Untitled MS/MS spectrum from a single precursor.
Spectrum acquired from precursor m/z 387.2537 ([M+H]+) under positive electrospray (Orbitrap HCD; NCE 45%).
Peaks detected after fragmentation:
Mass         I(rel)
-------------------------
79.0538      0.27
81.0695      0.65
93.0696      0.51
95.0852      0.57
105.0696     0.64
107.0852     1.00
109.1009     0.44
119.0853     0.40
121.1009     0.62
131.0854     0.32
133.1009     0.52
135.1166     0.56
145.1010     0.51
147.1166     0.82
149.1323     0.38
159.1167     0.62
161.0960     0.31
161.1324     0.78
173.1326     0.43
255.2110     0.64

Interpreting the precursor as [M+H]+ gives M = 387.2537 - 1.0073, i.e. 386.2464 Da.
Taking C24H34O4 from the 19 candidates at 5 ppm (+1.8 ppm error, RDBE 8).
MS2 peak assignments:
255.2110 C19H27+, loss of C5H8O4
161.1324 C12H17+, loss of C12H18O4
147.1166 C11H15+, loss of C13H20O4
107.0852 C8H11+, loss of C16H24O4
81.0695 C6H9+, loss of C18H26O4
Output: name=bufalin; formula=C24H34O4; smiles=CC12CCC(O)CC1CCC1C2CCC2(C)C(c3ccc(=O)oc3)CCC12O
